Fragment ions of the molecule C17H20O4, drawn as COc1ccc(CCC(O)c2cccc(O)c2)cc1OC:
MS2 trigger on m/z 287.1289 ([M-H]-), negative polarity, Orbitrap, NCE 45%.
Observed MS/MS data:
93.0341 (24, C6H5O-), 121.0288 (100, C7H5O2-), 135.0443 (79, C8H7O2-), 149.0597 (34, C9H9O2-), 272.1043 (41, C16H16O4-)
